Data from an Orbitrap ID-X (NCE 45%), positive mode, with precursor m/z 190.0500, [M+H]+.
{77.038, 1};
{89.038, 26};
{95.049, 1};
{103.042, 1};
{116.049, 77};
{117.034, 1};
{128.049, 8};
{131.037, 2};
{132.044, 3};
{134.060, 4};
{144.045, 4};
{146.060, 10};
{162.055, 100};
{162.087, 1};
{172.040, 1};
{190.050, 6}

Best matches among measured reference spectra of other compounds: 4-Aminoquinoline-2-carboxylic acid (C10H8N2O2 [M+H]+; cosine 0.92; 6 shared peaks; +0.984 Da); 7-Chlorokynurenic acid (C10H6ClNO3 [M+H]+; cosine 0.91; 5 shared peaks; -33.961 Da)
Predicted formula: C10H7NO3
Major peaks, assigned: 162.055 C9H8NO2+, 146.060 C9H8NO+, 144.045 C9H6NO+, 128.049 C9H6N+, 116.049 C8H6N+
Any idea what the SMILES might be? c1ccc2c(O)c(C(=O)O)ncc2c1
